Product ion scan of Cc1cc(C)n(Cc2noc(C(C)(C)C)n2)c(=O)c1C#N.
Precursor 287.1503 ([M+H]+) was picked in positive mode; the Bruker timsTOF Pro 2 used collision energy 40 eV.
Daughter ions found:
{"mz_values": [77.039, 79.054, 80.049, 94.065, 104.050, 106.065, 118.053, 119.060, 131.061, 133.077, 149.071, 161.071], "intensity_values": [8, 3, 6, 3, 23, 6, 7, 5, 92, 54, 100, 18]}
